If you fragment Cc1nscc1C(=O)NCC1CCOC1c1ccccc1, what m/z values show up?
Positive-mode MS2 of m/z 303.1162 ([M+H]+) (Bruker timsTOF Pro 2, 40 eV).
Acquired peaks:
[84.9747,5]|[91.0546,6] (C7H7+)|[98.0068,2] (C4H4NS+)|[105.0341,4] (C7H5O+)|[115.0547,3] (C9H7+)|[117.0702,3] (C9H9+)|[126.0013,100] (C5H4NOS+)|[127.0542,3] (C10H7+)|[128.0168,3] (C5H6NOS+)|[128.0625,22] (C10H8+)|[131.0865,3] (C10H11+)|[143.0857,8] (C11H11+)|[155.0282,10] (C6H7N2OS+)
